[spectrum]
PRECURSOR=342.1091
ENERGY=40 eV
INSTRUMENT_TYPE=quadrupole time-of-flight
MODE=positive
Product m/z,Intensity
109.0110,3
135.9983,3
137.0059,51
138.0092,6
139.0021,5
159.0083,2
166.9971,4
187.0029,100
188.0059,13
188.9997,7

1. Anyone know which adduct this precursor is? [M+H]+
2. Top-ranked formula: C15H17F2N3O2S
3. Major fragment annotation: 187.0029 C8H5F2OS+, 137.0059 C7H5OS+
4. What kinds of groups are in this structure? amide, urea, thioether, benzene ring, piperidine
5. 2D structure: CN1C(=O)NC2CN(C(=O)c3ccc(SC(F)F)cc3)CCC21
6. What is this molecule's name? (3aR,7aS)-5-{4-[(difluoromethyl)sulfanyl]benzoyl}-1-methyl-octahydro-1H-imidazo[4,5-c]pyridin-2-one
